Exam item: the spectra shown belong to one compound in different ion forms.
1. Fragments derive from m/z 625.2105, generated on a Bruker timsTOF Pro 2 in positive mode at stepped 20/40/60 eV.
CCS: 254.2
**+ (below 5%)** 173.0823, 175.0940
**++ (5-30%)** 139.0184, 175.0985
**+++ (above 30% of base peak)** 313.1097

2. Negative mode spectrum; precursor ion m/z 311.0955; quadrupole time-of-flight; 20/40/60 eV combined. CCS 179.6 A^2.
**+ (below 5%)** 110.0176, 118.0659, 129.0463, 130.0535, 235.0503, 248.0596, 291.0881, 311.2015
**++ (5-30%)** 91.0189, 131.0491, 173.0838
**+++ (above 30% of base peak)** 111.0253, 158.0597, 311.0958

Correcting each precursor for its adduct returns 312.1016 from 625.2105 as [2M+H]+, 312.1028 from 311.0955 as [M-H]-.
Which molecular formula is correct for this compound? C16H13FN4O2
Exercise: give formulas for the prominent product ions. from the [M-H]- precursor, 173.0838 C9H9N4-; 129.0463 C8H5N2-; 111.0253 C6H4FO-; 91.0189 C6H3O-
Structure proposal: c1(-c2ncn(C)n2)ccc(NC(=O)c2ccc(O)cc2F)cc1
